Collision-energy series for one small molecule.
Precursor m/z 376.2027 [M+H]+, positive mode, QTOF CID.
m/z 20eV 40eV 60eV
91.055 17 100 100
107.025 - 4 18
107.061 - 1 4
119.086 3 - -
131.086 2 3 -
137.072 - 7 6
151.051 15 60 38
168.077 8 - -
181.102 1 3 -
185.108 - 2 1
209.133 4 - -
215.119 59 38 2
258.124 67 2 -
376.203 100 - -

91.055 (C7H7+) becomes the base peak at high energy, while 376.203 (C23H26N3O2+) holds that role at low energy.
Label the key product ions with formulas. 258.124 C14H16N3O2+, 151.051 C7H7N2O2+, 107.025 C5H3N2O+, 91.055 C7H7+. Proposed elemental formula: C23H25N3O2. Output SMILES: CC(Cc1ccccc1)N(Cc1ccccc1)C(=O)c1cn2c(n1)COCC2. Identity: N-benzyl-N-(1-phenylpropan-2-yl)-5H,6H,8H-imidazo[2,1-c][1,4]oxazine-2-carboxamide.
